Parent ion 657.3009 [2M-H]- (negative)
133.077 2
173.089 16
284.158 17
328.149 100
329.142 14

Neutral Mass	329.1551
Formula	C15H21F2N3O3
Fragments	284.158 C14H20F2N3O-, 173.089 C8H11F2N2-
Smiles	CC(C)Cn1cc(C(F)F)c(C(=O)N2CCCC(C(=O)O)C2)n1
Instrument	Bruker timsTOF Pro 2
Collision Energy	stepped 20/40/60 eV
Ccs	258.7
